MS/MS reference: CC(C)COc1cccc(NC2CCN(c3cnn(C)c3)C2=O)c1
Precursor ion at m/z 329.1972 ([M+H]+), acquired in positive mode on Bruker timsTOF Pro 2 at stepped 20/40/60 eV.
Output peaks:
329.1977 58 C18H25N4O2+
273.1349 42 C14H17N4O2+
232.1336 12 C14H18NO2+
192.1386 67 C12H18NO+
176.0708 13 C10H10NO2+
164.0821 52 C8H10N3O+
148.0398 15 C8H6NO2+
136.0783 32
136.0509 11 C6H6N3O+
122.0716 7 C6H8N3+
110.0716 100 C5H8N3+
110.0601 16 C6H8NO+
109.0528 23
108.0561 17 C5H6N3+
95.0609 11 C5H7N2+
81.0577 8 C5H7N+
Collision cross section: 189.8
